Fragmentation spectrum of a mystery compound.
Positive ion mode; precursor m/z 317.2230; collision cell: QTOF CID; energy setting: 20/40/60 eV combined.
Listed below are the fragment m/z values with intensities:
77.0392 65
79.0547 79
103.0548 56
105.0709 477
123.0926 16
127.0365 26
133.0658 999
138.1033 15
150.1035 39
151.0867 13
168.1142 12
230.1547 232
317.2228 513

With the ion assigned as [M+H]+, the free molecule has mass 317.2230 - 1.0073 = 316.2157.
12 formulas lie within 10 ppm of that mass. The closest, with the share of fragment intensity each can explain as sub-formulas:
C12H28N8S -0.1 ppm, 47%
C19H28N2O2 +2.0 ppm, 99%
C14H29ClN6 +4.7 ppm, 55%
C12H25FN8O +6.9 ppm, 48%
Preferred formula C19H28N2O2 -- +2.0 ppm, RDBE 7, strongest fragment support.
Here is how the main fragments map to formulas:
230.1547 C15H20NO+, loss of morpholine (C4H9NO)
150.1035 C10H14O+, loss of C9H15N2O
133.0658 C9H9O+, loss of C10H20N2O
105.0709 C8H9+, loss of C11H20N2O2
103.0548 C8H7+, loss of C11H22N2O2
79.0547 C6H7+, loss of C13H22N2O2
77.0392 C6H5+, loss of C13H24N2O2; phenyl
Interpreted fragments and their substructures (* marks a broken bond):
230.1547 *C1CCCN(C(=O)c2cccc(C)c2C)CC1
133.0658 *C(=O)c1cccc(C)c1C
105.0709 *c1cccc(C)c1C
103.0548 *c1cccc(C)c1C
Conclusion: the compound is Cc1cccc(C(=O)N2CCCC(N3CCOCC3)CC2)c1C, formula C19H28N2O2.
